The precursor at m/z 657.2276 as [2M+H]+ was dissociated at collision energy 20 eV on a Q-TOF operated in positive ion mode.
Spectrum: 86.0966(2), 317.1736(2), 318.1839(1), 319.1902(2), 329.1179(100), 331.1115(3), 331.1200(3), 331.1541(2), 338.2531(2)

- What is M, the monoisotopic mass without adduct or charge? 328.1093
- Which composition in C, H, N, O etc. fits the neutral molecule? C14H20N2O5S
- Which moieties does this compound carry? carboxylic acid; amide; sulfonamide; benzene ring
- Annotated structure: O=C(c1ccc(S(N)(=O)=O)cc1)N(CCC(=O)O)CC(C)C
